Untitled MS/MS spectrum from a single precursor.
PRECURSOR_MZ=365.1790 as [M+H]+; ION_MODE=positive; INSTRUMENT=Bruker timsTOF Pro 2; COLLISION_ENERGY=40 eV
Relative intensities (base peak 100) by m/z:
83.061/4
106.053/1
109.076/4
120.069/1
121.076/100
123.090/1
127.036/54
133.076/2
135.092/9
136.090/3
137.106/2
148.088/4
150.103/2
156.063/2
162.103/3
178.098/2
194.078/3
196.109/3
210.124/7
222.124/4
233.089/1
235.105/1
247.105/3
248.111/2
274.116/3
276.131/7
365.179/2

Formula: C18H22F2N4O2
Proposed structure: COCC(=O)NC1CN(Cc2ccc(F)cc2F)CC1c1nccn1C
